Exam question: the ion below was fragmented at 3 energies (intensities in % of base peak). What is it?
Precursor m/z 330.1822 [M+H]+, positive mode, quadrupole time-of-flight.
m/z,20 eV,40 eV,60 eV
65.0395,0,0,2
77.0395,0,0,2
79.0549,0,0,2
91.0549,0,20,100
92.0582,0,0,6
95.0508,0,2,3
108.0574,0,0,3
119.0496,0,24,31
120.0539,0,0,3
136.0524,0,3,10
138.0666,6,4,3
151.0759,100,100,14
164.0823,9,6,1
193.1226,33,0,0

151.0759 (C9H11O2+) dominates at low energy and 91.0549 (C7H7+) at high energy.
Assign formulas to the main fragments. 193.1226 C12H17O2+, 151.0759 C9H11O2+, 136.0524 C6H6N3O+, 119.0496 C8H7O+, 91.0549 C7H7+. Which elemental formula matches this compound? C18H23N3O3. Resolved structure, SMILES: COc1cc(C(C)Nc2cc(C(N)=O)ccn2)ccc1OC(C)C.
